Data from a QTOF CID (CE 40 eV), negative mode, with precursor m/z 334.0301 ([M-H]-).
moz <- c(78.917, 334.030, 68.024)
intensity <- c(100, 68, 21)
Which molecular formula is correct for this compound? C13H14BrN5O. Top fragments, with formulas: 78.917 Br-, 68.024 C2H2N3-. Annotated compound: N-[1-(2-bromophenyl)pyrrolidin-3-yl]-1H-1,2,3-triazole-4-carboxamide. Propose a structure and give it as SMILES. O=C(NC1CCN(c2ccccc2Br)C1)c1c[nH]nn1.
